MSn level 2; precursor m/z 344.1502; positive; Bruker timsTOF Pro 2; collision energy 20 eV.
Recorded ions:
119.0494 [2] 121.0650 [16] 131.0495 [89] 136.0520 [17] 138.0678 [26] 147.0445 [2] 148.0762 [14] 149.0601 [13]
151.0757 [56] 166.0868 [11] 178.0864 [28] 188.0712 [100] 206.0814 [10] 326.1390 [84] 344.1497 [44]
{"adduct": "[M+H]+", "neutral_mass": "343.1420", "precursor_ion": "C19H22NO5+", "fragments": "326.1390 C19H20NO4+, 188.0712 C11H10NO2+, 178.0864 C10H12NO2+, 151.0757 C9H11O2+, 131.0495 C9H7O+", "neutral_losses": "H2O (water) to 326.1390", "formula": "C19H21NO5", "rdbe": "10", "groups": "carboxylic acid, amide, methoxy, benzene ring", "smiles": "COc1cc(C)ccc1OCC(=O)NCCc1ccc(C(=O)O)cc1"}
